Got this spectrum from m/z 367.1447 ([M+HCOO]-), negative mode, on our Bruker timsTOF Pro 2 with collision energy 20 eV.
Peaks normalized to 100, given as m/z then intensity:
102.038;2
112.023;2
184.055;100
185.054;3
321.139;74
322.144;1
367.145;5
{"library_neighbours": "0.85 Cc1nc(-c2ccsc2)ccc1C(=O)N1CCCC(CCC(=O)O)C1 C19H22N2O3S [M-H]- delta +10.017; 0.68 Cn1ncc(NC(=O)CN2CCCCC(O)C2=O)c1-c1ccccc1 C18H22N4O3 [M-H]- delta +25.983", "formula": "C15H22N4O2S", "rdbe": "7", "groups": "lactam; urea; thiazole", "smiles": "C1C(=O)NC2CCCCC12NC(=O)NCc1ncc(CC)s1"}
